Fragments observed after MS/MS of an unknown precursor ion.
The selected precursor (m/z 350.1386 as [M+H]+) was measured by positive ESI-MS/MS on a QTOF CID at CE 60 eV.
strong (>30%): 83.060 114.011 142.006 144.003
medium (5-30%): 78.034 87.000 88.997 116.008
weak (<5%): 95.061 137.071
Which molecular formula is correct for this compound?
C16H20ClN5O2
Structure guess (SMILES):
CN1C(=O)CCC(NC(=O)c2cc(Cl)cn2C)C1c1cncn1C
